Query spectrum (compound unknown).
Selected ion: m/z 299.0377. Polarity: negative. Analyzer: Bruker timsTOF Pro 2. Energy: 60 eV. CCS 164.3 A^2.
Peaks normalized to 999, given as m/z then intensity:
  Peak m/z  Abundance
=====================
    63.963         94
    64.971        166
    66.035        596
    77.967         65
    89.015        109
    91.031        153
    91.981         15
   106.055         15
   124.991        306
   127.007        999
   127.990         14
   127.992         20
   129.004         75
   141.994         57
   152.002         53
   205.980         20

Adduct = [M-H]-
Formula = C11H13ClN4O2S
Smiles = Nc1ncc(Cl)cc1S(=O)(=O)NCCn1cccc1
